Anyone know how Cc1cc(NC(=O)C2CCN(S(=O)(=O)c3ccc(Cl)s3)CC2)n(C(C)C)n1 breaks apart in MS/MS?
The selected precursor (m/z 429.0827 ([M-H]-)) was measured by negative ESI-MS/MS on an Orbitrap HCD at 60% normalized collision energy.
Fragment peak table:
strong (>30%): 159.9522 195.9288
medium (5-30%): 116.9564 80.9797 96.0560
weak (<5%): 77.9650 [NO2S-] 180.9185 [C4H2ClO2S2-]
